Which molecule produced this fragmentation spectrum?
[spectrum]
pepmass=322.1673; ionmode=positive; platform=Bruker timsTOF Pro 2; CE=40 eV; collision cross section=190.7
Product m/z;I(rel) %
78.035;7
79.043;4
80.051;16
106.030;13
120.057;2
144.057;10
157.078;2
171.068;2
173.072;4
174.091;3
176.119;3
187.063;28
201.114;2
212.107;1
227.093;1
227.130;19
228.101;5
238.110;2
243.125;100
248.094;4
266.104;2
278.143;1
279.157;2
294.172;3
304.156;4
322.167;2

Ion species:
[M+H]+
Monoisotopic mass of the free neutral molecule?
321.1590
Determine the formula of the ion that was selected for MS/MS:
C18H20N5O+
Propose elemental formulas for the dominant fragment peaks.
243.125 C13H15N4O+; 228.101 C12H12N4O+; 227.130 C13H15N4+; 187.063 C9H7N4O+; 144.057 C8H6N3+; 106.030 C6H4NO+; 80.051 C5H6N+; 78.035 C5H4N+
What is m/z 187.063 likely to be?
C9H7N4O+
Fragment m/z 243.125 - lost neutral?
C5H5N
Formula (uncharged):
C18H19N5O
Sum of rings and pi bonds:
12
Contained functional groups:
amide; pyridine; pyrazole
Structure, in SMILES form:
CC(C)(C)c1cc(NC(=O)c2ccncc2)n(-c2ccccn2)n1
Assigned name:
N-[3-tert-butyl-1-(pyridin-2-yl)-1H-pyrazol-5-yl]pyridine-4-carboxamide
